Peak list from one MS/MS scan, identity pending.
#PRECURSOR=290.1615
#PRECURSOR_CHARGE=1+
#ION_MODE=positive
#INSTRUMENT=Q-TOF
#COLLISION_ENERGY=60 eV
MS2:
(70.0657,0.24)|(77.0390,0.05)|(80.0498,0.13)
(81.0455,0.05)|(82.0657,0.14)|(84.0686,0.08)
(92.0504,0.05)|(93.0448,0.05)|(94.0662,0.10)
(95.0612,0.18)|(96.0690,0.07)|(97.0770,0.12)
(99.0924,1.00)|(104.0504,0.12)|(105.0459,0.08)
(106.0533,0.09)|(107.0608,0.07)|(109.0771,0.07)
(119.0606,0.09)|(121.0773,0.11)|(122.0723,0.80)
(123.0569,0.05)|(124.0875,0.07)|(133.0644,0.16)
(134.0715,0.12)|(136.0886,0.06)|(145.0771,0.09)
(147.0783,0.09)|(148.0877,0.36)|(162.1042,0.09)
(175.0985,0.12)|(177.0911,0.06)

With [M+H]+ as the ion type, we get M = 290.1615 - 1.0073 = 289.1542.
Neutral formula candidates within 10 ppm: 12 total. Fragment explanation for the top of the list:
C14H19N5O2 +1.2 ppm, 98%
C11H20FN5O3 -2.7 ppm, 74%
C9H20ClN9 +4.2 ppm, 74%
C12H24N3O3P -4.5 ppm, 76%
C12H18F3N5 +9.7 ppm, 93%
Evidence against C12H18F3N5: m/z 123.0569 is matched only by C6H7N2O+ from C14H19N5O2.
Fragment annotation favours C14H19N5O2, with a +1.2 ppm error and RDBE of 8.
Here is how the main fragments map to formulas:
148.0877 C8H10N3+, loss of C6H10N2O2
122.0723 C6H8N3+, loss of C8H12N2O2
99.0924 C5H11N2+, loss of C9H9N3O2
95.0612 C5H7N2+, loss of C9H13N3O2
70.0657 C4H8N+, loss of C10H12N4O2
Bond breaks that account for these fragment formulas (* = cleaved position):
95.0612 *c1cnn(C)c1C
The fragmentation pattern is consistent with Cc1c(-c2cc(CN3CCNC(=O)C3C)on2)cnn1C, formula C14H19N5O2.
